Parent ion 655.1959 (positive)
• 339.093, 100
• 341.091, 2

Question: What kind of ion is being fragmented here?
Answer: [2M+Na]+
Question: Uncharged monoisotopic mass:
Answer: 316.1035
Question: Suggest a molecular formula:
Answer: C14H15F3N2O3
Question: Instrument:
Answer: Bruker timsTOF Pro 2
Question: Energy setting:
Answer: stepped 20/40/60 eV
Question: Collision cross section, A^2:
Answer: 234.6
